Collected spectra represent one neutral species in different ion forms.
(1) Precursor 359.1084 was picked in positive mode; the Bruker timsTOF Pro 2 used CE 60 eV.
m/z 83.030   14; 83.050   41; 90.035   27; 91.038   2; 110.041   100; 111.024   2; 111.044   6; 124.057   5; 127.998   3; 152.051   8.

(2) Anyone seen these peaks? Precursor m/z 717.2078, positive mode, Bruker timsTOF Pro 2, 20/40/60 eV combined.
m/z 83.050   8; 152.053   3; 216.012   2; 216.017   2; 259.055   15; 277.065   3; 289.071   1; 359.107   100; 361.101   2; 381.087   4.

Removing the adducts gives 358.1011 from 359.1084 as [M+H]+; 358.1003 from 717.2078 as [2M+H]+.
formula: C15H19FN2O5S
fragments: from the [M+H]+ precursor, 152.051 C8H7FNO+; 124.057 C7H7FN+; 110.041 C6H5FN+; 83.050 C5H7O+
smiles: c1cc(F)c(NC(C)=O)cc1S(=O)(=O)N1CCOCC12CCOC2
